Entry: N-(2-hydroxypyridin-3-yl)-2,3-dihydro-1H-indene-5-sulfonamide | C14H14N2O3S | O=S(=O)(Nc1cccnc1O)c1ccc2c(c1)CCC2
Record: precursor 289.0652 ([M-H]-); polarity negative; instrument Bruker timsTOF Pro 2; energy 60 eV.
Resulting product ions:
strong (>30%): 63.9630 117.0711 133.0659
weak (<5%): 131.0503
CCS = 166.2
